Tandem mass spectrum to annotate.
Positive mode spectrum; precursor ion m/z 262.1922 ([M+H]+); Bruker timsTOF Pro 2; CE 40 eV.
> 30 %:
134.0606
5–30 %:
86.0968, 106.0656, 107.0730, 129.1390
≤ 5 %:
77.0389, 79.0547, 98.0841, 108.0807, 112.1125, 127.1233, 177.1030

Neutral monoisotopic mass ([M+H]+): 262.1922 - 1.0073 = 261.1849 Da
There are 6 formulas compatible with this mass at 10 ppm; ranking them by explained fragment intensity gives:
C15H23N3O +3.1 ppm, 100%
C8H20FN9 +9.0 ppm, 26%
C12H24FN3O2 -1.3 ppm, 15%
C12H27N3OS -9.8 ppm, 15%
In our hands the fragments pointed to C15H23N3O: +3.1 ppm, RDBE 6.
Peak-by-peak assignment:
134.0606 C8H8NO+, loss of C7H16N2
129.1390 C7H17N2+, loss of C8H7NO
108.0807 C7H10N+, loss of C8H14N2O
107.0730 C7H9N+, loss of C8H15N2O
106.0656 C7H8N+, loss of C8H16N2O
86.0968 C5H12N+, loss of C10H12N2O
79.0547 C6H7+, loss of C9H17N3O
77.0389 C6H5+, loss of C9H19N3O
Annotation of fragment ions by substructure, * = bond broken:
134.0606 *C(=O)Cc1ccc(C)nc1
129.1390 *N1CCN(C)CC1CC
108.0807 *Cc1ccc(C)nc1
107.0730 *Cc1ccc(C)nc1
The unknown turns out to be 1-(2-ethyl-4-methylpiperazin-1-yl)-2-(6-methylpyridin-3-yl)ethan-1-one; its formula is C15H23N3O and its SMILES is CCC1CN(C)CCN1C(=O)Cc1ccc(C)nc1.
